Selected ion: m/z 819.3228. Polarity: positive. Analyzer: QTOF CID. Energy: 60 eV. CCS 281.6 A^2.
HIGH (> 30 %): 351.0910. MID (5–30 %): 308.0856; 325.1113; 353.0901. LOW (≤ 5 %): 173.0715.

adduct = [2M+H]+
formula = C21H23N5O2S
rdbe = 13
smiles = Cc1cccc(-c2nnc(SCC(=O)NC(=O)NC(C)C)n2-c2ccccc2)c1
